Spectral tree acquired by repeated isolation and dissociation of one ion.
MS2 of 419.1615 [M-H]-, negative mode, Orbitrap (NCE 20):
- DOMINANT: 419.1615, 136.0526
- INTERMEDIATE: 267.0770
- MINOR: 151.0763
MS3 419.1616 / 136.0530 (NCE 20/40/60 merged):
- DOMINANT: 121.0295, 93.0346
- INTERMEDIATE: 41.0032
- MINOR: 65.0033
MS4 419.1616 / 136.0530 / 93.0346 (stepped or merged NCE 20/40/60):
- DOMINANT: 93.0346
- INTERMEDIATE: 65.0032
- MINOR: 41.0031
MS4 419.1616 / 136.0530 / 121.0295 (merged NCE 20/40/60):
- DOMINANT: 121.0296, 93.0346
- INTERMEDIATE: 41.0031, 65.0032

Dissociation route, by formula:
C24H23N2O5-, minus C16H15N2O3 gives C8H8O2-, minus C2H3O gives C6H5O-
C24H23N2O5-, minus C16H15N2O3 gives C8H8O2-, minus CH3 gives C7H5O2-
Question: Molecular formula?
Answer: C24H24N2O5
Question: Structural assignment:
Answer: COc1ccc(CC(=O)Nc2ccc3c(c2)CN(C(=O)c2ccco2)CC3)cc1OC
